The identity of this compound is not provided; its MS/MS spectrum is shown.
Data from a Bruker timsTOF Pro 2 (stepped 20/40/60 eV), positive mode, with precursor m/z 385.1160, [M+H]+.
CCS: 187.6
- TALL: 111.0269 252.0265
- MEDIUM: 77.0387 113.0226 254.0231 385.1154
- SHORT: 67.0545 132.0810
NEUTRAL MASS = 384.1079
PRECURSOR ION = C19H21N4OS2+
DIAGNOSTIC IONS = 77.0387 = phenyl
FORMULA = C19H20N4OS2
RDBE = 12
GROUPS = amide, thioether, benzene ring, thiophene
SMILES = O=C(CSc1nncn1CCc1cccs1)N1CCc2ccccc2C1
